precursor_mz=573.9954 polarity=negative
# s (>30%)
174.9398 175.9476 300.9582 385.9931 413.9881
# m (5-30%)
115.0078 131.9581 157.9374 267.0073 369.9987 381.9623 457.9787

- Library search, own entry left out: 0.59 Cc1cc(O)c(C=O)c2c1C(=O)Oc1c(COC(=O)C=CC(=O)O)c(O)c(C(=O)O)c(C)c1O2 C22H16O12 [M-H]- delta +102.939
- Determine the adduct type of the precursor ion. [M-H]-
- What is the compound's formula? C17H17N7O8S4
- State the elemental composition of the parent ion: C17H16N7O8S4-
- Identify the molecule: cefotetan
- Structure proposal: COC1(NC(=O)C2SC(=C(C(N)=O)C(=O)O)S2)C(=O)N2C(C(=O)O)=C(CSc3nnnn3C)CSC21
- Instrument: Orbitrap ID-X
- CE: NCE 15
